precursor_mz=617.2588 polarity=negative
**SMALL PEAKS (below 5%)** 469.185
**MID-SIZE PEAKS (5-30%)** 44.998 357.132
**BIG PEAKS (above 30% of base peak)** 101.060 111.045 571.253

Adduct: [M+HCOO]-
Formula: C31H40O10
Fragments: 571.253 C31H39O10-, 111.045 C6H7O2-, 101.060 C5H9O2-
Class: Prenol lipids / Triterpenoids
Smiles: CCC(C)C(=O)OC1CC(O)C23C4OCC5(C(O)CC2C1(C)C(O)O4)C3C(=O)CC1(C)C(c2ccoc2)CC2OC215
Instrument: Orbitrap ID-X
Collision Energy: 20% (normalized)
